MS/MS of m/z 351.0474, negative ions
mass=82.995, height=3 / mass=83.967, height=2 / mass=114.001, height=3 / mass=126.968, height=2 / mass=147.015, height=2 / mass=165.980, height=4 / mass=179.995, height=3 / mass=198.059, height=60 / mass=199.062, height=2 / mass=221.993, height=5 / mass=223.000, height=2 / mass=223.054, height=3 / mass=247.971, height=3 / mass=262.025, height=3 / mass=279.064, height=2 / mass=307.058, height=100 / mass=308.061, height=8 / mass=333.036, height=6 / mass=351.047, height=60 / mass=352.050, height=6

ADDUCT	[M-H]-
CANDIDATE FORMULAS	C15H16N2O4S2 (-1.3 ppm), C15H8N6O5 (-2.7 ppm), C17H18Cl2N2S (-6.0 ppm), C11H15F2N4O3PS (-6.8 ppm), C8H16ClF2N4O5P (+9.0 ppm); 142 CHNOPSFCl formulas within 10 ppm
FORMULA	C15H16N2O4S2
FRAGMENTS	333.036 C15H13N2O3S2-, 307.058 C14H15N2O2S2-, 221.993 C9H6N2OS2-, 165.980 C7H4NS2-, 82.995 C4H3S-
GROUPS	carboxylic acid, amide, thiophene, thiazole
SMILES	O=C(O)CN(C(=O)c1csc(-c2cccs2)n1)C1CCOCC1
NAME	2-[N-(oxan-4-yl)-1-[2-(thiophen-2-yl)-1,3-thiazol-4-yl]formamido]acetic acid
INSTRUMENT	Bruker timsTOF Pro 2
COLLISION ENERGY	stepped 20/40/60 eV
CCS	188.3
